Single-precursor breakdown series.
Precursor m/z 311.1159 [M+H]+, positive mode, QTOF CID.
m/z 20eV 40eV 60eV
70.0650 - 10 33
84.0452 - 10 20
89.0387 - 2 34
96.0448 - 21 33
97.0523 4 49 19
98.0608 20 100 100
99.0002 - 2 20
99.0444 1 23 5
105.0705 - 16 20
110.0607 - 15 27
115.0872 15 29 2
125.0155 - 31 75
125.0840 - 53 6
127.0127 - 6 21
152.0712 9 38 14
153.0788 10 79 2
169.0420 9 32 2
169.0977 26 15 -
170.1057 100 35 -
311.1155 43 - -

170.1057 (C8H14N2O2+) is most intense at low collision energy but is overtaken by 98.0608 (C5H8NO+) at high collision energy.
Question: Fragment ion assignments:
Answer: 170.1057 C8H14N2O2+; 169.0977 C8H13N2O2+; 169.0420 C9H10ClO+; 152.0712 C8H10NO2+; 125.0840 C7H11NO+; 125.0155 C7H6Cl+; 115.0872 C5H11N2O+; 110.0607 C6H8NO+
Question: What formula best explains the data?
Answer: C15H19ClN2O3
Question: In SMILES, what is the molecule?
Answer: Cc1cc(Cl)ccc1OC(C)C(=O)NC1CCC(=O)NC1
